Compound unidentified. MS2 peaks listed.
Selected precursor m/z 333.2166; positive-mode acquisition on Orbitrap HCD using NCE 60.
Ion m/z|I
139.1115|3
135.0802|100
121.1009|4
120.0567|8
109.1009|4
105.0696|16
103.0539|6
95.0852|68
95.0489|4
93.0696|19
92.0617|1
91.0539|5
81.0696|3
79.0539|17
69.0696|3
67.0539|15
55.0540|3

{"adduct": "[M+H]+", "formula": "C19H28N2O3", "smiles": "COc1cc(CNC(=O)NC2CCCC23CCOCC3)ccc1C"}
